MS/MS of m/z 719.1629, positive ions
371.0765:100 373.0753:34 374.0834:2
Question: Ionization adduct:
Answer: [2M+Na]+
Question: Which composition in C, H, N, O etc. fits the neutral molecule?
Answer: C17H17ClN2O4
Question: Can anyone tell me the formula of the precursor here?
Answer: C34H34Cl2N4NaO8+
Question: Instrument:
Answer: Bruker timsTOF Pro 2
Question: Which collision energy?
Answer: 20/40/60 eV combined
Question: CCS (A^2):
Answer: 249.0
